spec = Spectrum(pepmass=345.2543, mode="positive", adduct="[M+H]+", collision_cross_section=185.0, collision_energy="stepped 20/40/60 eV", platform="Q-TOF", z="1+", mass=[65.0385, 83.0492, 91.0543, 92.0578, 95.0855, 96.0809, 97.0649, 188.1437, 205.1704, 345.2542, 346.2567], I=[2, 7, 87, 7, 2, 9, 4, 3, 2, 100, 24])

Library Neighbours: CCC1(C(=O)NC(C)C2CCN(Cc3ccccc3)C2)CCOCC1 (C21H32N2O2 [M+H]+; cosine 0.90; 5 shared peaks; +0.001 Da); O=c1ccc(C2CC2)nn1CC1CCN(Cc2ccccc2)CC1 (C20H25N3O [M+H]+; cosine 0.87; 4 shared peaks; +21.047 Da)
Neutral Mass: 344.2464
Formula: C21H32N2O2
Fragments: 188.1437 C13H18N+, 97.0649 C6H9O+, 96.0809 C6H10N+, 91.0543 C7H7+, 83.0492 C5H7O+
Smiles: C(c1ccccc1)N1CC(CNC(=O)C(C)C2CCOCC2)CC1C
